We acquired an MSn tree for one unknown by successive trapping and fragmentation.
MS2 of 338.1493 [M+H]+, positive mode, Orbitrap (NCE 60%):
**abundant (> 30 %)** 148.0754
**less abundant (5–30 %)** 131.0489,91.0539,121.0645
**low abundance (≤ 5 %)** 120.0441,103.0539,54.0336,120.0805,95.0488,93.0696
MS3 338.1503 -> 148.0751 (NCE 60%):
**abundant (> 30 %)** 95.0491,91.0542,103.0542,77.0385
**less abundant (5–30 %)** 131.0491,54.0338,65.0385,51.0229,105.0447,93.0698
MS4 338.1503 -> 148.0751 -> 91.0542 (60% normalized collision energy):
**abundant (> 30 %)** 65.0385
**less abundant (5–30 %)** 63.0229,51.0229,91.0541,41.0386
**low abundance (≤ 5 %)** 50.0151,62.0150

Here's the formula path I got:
C19H20N3O3+ -(C10H10N2O2)-> C9H10NO+ -(C2H3NO)-> C7H7+
1. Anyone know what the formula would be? C19H19N3O3
2. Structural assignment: COc1cc(-c2noc(C3NCCOc4ccccc43)n2)ccc1C
